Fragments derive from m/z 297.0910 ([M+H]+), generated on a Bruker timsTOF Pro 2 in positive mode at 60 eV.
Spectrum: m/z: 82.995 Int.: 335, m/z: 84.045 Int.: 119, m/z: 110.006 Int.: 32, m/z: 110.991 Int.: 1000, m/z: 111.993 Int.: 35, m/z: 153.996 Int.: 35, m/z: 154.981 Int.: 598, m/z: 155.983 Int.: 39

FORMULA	C13H16N2O4S
SMILES	CC(C)N1CCC(NC(=O)c2ccc(C(=O)O)s2)C1=O
NAME	5-{[2-oxo-1-(propan-2-yl)pyrrolidin-3-yl]carbamoyl}thiophene-2-carboxylic acid
